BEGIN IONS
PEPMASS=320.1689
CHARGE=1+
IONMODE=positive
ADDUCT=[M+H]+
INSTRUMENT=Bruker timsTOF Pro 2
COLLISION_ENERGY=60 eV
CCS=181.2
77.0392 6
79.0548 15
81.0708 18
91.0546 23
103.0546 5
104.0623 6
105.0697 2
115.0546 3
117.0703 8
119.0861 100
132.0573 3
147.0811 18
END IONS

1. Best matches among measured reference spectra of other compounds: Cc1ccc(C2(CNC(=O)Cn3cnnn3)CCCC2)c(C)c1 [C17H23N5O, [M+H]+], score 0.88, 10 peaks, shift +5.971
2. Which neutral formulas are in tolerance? C18H25NO2S (+3.2 ppm), C12H25ClF3N3O (-6.9 ppm), C15H29NO2S2 (-7.4 ppm), C15H21N5O3 (-8.8 ppm); 24 CHNOPSFCl formulas within 10 ppm
3. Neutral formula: C18H25NO2S
4. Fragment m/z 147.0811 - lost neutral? C8H15NOS
5. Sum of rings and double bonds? 7
6. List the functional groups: amide; thioether; benzene ring
7. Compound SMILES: CSC1CCCC(NC(=O)C2Cc3cc(C)c(C)cc3O2)C1
8. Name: 5,6-dimethyl-N-[3-(methylsulfanyl)cyclohexyl]-2,3-dihydro-1-benzofuran-2-carboxamide
